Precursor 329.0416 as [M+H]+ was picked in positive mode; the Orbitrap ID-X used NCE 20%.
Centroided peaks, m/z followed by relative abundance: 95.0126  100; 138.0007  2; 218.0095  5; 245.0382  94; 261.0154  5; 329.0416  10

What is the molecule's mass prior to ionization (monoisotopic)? 328.0340. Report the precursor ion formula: C16H13N2O2S2+. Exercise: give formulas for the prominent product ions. 261.0154 C12H9N2OS2+; 245.0382 C12H9N2O2S+; 218.0095 C11H8NS2+; 95.0126 C5H3O2+. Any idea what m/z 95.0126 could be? C5H3O2+. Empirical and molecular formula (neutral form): C16H12N2O2S2. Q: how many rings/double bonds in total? 12. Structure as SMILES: O=C(c1ccco1)N1N=C(c2cccs2)CC1c1cccs1.
